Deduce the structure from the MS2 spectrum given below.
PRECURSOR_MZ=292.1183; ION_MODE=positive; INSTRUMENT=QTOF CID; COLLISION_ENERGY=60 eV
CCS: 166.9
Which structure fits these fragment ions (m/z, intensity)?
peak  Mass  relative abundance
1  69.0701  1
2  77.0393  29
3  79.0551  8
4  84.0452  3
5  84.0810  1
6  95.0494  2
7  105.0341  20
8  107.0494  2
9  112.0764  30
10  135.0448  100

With [M+H]+ as the ion type, we get M = 292.1183 - 1.0073 = 291.1110.
Filtering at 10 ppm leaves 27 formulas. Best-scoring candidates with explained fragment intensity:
C8H17N7O3S -1.2 ppm, 100%
C15H17NO5 +1.2 ppm, 100%
C16H13N5O -3.4 ppm, 100%
Explained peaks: C15H17NO5 ties C16H13N5O. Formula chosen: C15H17NO5 (+1.2 ppm, RDBE 8).
Explaining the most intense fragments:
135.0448 C8H7O2+, loss of C7H11NO3; methylenedioxybenzyl or methoxybenzoyl
112.0764 C6H10NO+, loss of C9H8O4
105.0341 C7H5O+, loss of C8H13NO4
79.0551 C6H7+, loss of C9H11NO5
77.0393 C6H5+, loss of C9H13NO5; phenyl
Give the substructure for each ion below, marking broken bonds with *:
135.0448 *Cc1ccc2c(c1)OCO2
Best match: O=C(Cc1ccc2c(c1)OCO2)NC1CCC(C(=O)O)C1 [C15H17NO5]
